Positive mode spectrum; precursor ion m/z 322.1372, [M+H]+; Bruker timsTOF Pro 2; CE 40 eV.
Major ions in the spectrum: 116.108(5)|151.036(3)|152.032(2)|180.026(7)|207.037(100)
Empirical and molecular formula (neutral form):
C16H17F2N3O2
Molecular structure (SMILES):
CC1COCCN(C(=O)c2c[nH]nc2-c2c(F)cccc2F)C1
